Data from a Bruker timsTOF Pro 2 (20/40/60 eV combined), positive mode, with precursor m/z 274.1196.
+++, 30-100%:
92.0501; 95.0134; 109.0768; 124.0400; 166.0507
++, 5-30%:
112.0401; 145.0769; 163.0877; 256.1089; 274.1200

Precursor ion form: [M+H]+
What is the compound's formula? C14H15N3O3
Annotated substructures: amide, pyridine, furan
2D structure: O=C(CCNC(=O)c1ccco1)NCc1ccccn1
